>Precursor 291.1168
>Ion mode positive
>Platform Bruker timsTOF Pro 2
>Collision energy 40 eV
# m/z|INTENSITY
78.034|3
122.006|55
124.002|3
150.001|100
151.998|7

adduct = [M+H]+
formula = C15H18N2O2S
fragments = 150.001 C7H4NOS+; 122.006 C6H4NS+
rdbe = 8
smiles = C1(NC(=O)c2c(-c3cccs3)noc2C)CC(C)(C)C1
